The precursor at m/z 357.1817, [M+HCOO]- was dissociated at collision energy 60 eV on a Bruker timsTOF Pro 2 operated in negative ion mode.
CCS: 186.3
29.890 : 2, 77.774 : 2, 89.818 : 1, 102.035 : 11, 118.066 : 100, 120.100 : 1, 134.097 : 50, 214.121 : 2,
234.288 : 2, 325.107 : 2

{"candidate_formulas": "C19H24N2O2 (-0.9 ppm), C14H25ClN6 (+1.8 ppm), C11H29ClN6S (-9.0 ppm); 25 CHNOPSFCl formulas within 10 ppm", "formula": "C19H24N2O2", "fragments": "134.097 C9H12N-; 118.066 C8H8N-; 102.035 C7H4N-", "smiles": "COc1ccc(CCNC(=O)C(c2ccncc2)C(C)C)cc1"}
